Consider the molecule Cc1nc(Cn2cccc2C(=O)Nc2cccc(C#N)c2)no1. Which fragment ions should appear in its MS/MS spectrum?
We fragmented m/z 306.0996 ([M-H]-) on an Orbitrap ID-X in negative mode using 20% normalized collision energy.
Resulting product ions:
135.019(100%)
41.998(74%) "CNO-"
306.098(36%) "C16H12N5O2-"
222.066(32%) "C13H8N3O-"
210.066(17%) "C12H8N3O-"
121.040(14%) "C6H5N2O-"
117.045(14%) "C7H5N2-"
109.040(9%) "C5H5N2O-"
66.034(7%) "C4H4N-"
195.055(3%)
172.050(2%) "C9H6N3O-"
